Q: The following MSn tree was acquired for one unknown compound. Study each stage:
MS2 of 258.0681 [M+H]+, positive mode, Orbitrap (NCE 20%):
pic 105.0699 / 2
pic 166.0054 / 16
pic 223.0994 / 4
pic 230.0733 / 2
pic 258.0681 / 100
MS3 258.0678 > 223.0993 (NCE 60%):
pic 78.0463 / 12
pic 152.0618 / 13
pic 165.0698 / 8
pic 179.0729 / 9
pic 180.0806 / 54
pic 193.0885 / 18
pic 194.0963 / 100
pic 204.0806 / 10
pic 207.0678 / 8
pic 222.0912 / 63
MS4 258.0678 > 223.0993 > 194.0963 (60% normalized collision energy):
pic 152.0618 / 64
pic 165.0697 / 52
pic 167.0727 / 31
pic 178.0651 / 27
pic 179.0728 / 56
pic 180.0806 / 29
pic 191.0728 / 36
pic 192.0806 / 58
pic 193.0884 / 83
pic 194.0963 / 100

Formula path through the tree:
C15H13ClNO+ -(Cl)-> C15H13NO+ -(CHO)-> C14H12N+
Give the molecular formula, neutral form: C15H12ClNO. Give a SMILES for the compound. Cc1ccc(C2=Nc3ccc(Cl)cc3OC2)cc1.
